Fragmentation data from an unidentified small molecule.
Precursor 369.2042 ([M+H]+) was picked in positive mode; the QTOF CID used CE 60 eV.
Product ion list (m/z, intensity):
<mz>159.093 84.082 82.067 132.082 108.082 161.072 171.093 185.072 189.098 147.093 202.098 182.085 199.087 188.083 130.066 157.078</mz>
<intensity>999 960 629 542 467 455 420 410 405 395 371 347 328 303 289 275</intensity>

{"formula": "C19H24N6O2", "smiles": "Cc1c(C(=O)Nc2ccc3c(c2)CCCC(=O)N3)nnn1C1CCNCC1"}
